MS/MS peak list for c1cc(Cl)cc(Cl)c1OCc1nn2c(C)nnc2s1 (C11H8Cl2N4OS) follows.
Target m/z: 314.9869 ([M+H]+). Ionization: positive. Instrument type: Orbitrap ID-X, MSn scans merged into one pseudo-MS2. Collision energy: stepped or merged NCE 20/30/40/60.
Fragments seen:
* 314.9871:0.26
* 154.0307:1.00
* 127.0197:0.58
* 114.0119:0.05
* 99.0136:0.03
* 85.9931:0.08
* 84.9854:0.03
* 84.0555:0.02
* 83.0477:0.07
* 66.0337:0.03
* 58.9949:0.04
* 57.9870:0.15
* 44.9793:0.05
* 42.0338:0.39
